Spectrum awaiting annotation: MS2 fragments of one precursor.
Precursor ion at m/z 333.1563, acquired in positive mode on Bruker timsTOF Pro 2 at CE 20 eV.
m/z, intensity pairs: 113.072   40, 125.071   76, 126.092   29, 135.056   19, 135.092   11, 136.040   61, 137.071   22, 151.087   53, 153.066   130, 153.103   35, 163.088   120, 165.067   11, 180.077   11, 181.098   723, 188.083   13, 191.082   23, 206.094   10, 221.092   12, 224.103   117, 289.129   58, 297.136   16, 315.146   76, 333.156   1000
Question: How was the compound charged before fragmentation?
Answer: [M+H]+
Question: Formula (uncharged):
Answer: C16H20N4O4
Question: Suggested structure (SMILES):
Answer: CCn1cc(OC2COCC2NC(=O)c2cc(C3CC3)on2)cn1
